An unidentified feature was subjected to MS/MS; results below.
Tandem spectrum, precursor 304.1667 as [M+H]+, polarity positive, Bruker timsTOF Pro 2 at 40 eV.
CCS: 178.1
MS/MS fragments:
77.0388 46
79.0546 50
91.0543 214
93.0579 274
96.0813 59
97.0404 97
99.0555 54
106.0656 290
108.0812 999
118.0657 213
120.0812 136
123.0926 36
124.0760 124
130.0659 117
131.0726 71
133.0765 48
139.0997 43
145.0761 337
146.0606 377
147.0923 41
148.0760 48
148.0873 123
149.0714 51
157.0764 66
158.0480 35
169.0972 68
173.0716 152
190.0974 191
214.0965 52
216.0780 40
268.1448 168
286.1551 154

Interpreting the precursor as [M+H]+ gives M = 304.1667 - 1.0073, i.e. 303.1594 Da.
Of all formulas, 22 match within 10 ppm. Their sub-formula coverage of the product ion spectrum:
C16H21N3O3 +3.7 ppm, 94%
C14H18FN7 -4.4 ppm, 72%
C10H22N7O2P +7.1 ppm, 77%
C11H19F2N7O -8.2 ppm, 67%
C9H18FN9O2 +8.8 ppm, 78%
C16H21N3O3 is favoured by the fragmentation data (+3.7 ppm; RDBE 8).
Formulas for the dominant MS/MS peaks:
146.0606 C9H8NO+, loss of C7H14N2O2
145.0761 C9H9N2+, loss of C7H13NO3
118.0657 C8H8N+, loss of C8H14N2O3
108.0812 C7H10N+, loss of C9H12N2O3
106.0656 C7H8N+, loss of C9H14N2O3
93.0579 C6H7N+, loss of C10H15N2O3
91.0543 C7H7+, loss of C9H15N3O3
Answer: 2-[5-(2-hydroxy-3-methylbutyl)-1,2,4-oxadiazol-3-yl]-N-(4-methylphenyl)acetamide; C16H21N3O3; Cc1ccc(NC(=O)Cc2noc(CC(O)C(C)C)n2)cc1
